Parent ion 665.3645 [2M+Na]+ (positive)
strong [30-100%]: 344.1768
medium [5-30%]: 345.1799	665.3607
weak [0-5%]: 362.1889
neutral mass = 321.1875
formula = C17H27N3OS
fragments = 344.1768 C17H27N3NaOS+
instrument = Bruker timsTOF Pro 2
collision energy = stepped 20/40/60 eV
ccs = 266.4
